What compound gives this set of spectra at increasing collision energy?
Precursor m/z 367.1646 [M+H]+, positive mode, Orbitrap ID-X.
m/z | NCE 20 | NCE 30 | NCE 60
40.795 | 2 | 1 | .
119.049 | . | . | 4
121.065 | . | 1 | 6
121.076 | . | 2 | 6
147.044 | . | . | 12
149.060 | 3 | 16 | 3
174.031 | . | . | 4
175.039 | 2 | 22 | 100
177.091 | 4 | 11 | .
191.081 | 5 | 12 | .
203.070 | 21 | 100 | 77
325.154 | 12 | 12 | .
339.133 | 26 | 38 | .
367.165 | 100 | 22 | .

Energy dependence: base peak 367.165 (C21H23N2O4+) at low CE -> 175.039 (C10H7O3+) at high CE.
1. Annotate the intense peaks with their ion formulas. 339.133 C19H19N2O4+; 325.154 C19H21N2O3+; 203.070 C12H11O3+; 191.081 C10H11N2O2+; 177.091 C11H13O2+; 175.039 C10H7O3+; 149.060 C9H9O2+; 147.044 C9H7O2+
2. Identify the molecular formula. C21H22N2O4
3. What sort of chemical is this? Benzenoids > Benzene and substituted derivatives > Anilides
4. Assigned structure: CN(C(C)=O)c1ccc(NC(=O)c2c(C)oc3ccc(OCC)cc23)cc1
5. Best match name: 5-ETHOXY-2-METHYL-N-[4-(N-METHYLACETAMIDO)PHENYL]-1-BENZOFURAN-3-CARBOXAMIDE
